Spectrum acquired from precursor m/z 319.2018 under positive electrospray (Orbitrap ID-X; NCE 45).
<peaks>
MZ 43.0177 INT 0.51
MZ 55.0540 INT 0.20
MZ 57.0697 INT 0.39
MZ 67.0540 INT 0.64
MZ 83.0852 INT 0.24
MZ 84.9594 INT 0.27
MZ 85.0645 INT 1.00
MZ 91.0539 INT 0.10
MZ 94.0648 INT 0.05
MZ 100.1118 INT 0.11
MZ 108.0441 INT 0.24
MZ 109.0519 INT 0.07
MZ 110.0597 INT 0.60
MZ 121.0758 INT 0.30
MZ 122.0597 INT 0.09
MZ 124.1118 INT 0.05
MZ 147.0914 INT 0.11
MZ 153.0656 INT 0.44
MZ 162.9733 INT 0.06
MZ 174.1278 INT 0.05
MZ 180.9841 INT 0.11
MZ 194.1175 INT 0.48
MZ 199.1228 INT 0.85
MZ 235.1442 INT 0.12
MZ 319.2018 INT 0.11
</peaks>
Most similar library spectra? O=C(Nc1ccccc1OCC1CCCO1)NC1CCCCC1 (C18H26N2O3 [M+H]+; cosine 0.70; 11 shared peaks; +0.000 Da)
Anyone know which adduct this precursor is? [M+H]+
What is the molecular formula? C18H26N2O3
For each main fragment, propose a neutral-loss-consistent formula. 199.1228 C13H15N2+; 85.0645 C5H9O+; 67.0540 C5H7+
Class-specific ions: 57.0697 = butyl cation
Which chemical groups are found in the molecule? urea, benzene ring
Proposed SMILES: c1cc(NC(=O)NC2CCCCC2)ccc1OCC1CCCO1
What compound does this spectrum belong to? N-cyclohexyl-N'-[4-(tetrahydro-2-furanylmethoxy)phenyl]urea
